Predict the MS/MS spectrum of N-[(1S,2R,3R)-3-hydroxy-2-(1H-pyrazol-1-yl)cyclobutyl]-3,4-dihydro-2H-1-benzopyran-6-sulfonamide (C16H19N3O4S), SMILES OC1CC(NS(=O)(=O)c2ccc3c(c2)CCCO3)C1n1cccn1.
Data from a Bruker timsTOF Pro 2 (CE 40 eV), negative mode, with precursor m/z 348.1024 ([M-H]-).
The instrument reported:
120.0455 94
132.0573 71
133.0654 175
184.0074 612
197.0278 698
212.0390 999
238.0547 236
330.0925 217
